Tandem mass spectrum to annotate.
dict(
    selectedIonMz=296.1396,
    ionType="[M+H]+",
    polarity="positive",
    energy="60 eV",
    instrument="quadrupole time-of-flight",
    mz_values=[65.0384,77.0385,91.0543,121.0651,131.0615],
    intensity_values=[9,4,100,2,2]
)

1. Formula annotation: C17H17N3O2
2. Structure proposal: C(C(=O)NCc1ccccc1OC)n1ncc2ccccc21
